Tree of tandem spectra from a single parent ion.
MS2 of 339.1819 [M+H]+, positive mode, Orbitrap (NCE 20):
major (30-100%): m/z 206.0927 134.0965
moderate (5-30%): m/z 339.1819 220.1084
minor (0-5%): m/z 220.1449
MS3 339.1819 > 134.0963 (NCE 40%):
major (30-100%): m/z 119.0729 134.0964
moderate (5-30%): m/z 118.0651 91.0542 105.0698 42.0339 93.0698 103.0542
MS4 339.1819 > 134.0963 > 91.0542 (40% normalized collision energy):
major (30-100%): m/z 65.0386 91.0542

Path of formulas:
C19H23N4O2+ -(C10H11N3O2)-> C9H12N+ -(C2H5N)-> C7H7+
formula	C19H22N4O2
smiles	CNC(=O)c1ccc(C(=O)N2CCN(C)CC2c2ccccc2)cn1
